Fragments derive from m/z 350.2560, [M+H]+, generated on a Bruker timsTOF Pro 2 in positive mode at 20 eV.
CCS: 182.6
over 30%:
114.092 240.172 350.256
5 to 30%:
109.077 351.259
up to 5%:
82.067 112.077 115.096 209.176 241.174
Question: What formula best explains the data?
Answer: C18H31N5O2
Question: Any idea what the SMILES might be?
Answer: CCn1cc(CN2CCCN(C(=O)C3CC(OC)CN3C)CC2)cn1
Question: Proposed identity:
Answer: 1-[(1-ethyl-1H-pyrazol-4-yl)methyl]-4-[(2S,4S)-4-methoxy-1-methylpyrrolidine-2-carbonyl]-1,4-diazepane
